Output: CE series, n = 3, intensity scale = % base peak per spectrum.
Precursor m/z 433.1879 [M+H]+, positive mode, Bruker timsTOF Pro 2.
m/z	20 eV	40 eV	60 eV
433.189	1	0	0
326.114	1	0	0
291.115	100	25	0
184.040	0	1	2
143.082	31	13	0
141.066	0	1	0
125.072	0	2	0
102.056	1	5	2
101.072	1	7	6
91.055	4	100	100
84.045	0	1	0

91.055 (C7H7+) becomes the base peak at high energy, while 291.115 (C18H15N2O2+) holds that role at low energy.
Which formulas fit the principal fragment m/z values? 291.115 C18H15N2O2+, 143.082 C6H11N2O2+, 91.055 C7H7+. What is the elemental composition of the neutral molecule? C24H24N4O4. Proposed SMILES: CC(=O)N1CC(NC(=O)C23CCC(=O)N2c2ccccc2C(=O)N3Cc2ccccc2)C1.
